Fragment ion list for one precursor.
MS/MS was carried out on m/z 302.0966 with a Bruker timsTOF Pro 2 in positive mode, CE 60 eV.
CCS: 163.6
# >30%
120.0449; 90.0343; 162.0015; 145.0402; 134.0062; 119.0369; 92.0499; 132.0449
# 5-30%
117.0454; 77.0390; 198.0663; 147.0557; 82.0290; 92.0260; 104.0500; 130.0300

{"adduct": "[M+H]+", "neutral_mass": "301.0885", "precursor_ion": "C15H16N3O2S+", "fragments": "162.0015 C8H4NOS+; 147.0557 C8H7N2O+; 145.0402 C8H5N2O+; 130.0300 C8H4NO+; 117.0454 C7H5N2+; 82.0290 C4H4NO+; 77.0390 C6H5+", "diagnostic_ions": "77.0390 = phenyl", "formula": "C15H15N3O2S", "rdbe": "10", "groups": "thioether, benzene ring, pyrimidine", "name": "2-{[(1,2-oxazol-3-yl)methyl]sulfanyl}-3-propyl-3,4-dihydroquinazolin-4-one", "smiles": "CCCn1c(SCc2ccon2)nc2ccccc2c1=O"}
